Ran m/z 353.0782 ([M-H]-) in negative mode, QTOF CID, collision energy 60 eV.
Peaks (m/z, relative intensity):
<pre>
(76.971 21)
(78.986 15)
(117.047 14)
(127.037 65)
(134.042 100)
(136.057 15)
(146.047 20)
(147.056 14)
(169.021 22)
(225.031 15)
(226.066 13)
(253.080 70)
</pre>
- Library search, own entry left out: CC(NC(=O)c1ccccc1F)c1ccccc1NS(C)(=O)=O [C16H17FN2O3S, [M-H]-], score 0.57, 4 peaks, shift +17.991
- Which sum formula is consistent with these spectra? C16H16F2N2O3S
- MS2 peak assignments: 147.056 C8H7N2O-, 136.057 C8H7FN-, 127.037 C7H5F2-, 78.986 CH3O2S-, 76.971 CHO2S-
- Name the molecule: N-[2-(2,6-difluorophenyl)ethyl]-3-methanesulfonamidobenzamide
- Translate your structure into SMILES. CS(=O)(=O)Nc1cccc(C(=O)NCCc2c(F)cccc2F)c1
